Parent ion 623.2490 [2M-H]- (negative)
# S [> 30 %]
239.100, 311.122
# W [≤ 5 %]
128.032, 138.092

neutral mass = 312.1285
formula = C15H18F2N2O3
fragments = 239.100 C12H13F2N2O-
smiles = O=C(O)CCN1CCCCC1C(=O)Nc1cc(F)cc(F)c1
instrument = Bruker timsTOF Pro 2
collision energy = stepped 20/40/60 eV
ccs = 237.7
